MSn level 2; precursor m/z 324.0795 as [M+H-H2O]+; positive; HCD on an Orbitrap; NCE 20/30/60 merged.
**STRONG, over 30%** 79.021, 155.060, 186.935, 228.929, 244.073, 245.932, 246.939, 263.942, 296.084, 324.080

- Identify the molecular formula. C17H15N3O3S
- Peak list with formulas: 296.084 C16H14N3OS+, 155.060 C10H7N2+
- Detected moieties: carboxylic acid, amide, benzene ring, thiophene, pyrazole
- Structure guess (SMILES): c1cc(C(=O)O)nn1-c1cccc(CNC(=O)Cc2cccs2)c1
